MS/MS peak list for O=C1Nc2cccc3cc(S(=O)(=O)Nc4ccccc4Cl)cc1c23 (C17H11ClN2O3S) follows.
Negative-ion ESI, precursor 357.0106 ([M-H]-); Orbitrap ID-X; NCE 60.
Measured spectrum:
126.0106:100 125.0027:39 256.0624:18 184.0389:8 257.0702:8 168.0441:7[C11H6NO-] 183.0310:7 90.0340:6[C6H4N-]
